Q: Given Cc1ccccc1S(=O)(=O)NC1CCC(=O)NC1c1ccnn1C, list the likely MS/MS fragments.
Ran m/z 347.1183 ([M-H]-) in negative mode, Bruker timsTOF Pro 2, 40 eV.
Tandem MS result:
mz,intensity
91.056,235
106.067,90
107.051,37
155.017,897
170.028,999
347.119,31
Ion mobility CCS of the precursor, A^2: 176.3
